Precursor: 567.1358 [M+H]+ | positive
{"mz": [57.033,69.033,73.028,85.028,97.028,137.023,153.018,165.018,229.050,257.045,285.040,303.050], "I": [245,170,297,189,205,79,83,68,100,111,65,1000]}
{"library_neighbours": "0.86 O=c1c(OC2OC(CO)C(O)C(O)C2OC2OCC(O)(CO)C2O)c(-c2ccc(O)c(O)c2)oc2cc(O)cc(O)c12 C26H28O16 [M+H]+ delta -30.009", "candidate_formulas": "C25H24Cl2N10S (+0.4 ppm), C25H26O15 (+2.4 ppm), C16H29Cl2F5N6O4S (+3.0 ppm), C20H26ClF3N8O2S2 (+4.3 ppm), C16H22ClF6N10O2P (+4.9 ppm); 406 CHNOPSFCl formulas within 5 ppm", "formula": "C25H26O15", "precursor_ion": "C25H27O15+", "fragments": "303.050 C15H11O7+, 73.028 C3H5O2+, 57.033 C3H5O+", "np_class": "Shikimates and Phenylpropanoids; Flavonoids; Flavonols", "name": "Quercetin 3-xylosyl-(1->2)-alpha-L-arabinofuranoside", "smiles": "O=c1c(OC2OC(CO)C(O)C2OC2OCC(O)C(O)C2O)c(-c2ccc(O)c(O)c2)oc2cc(O)cc(O)c12", "reported_from": "Persoonia gunnii, Cenarrhenes nitida, Bellendena montana, among others", "instrument": "Orbitrap ID-X", "collision_energy": "NCE 60%"}
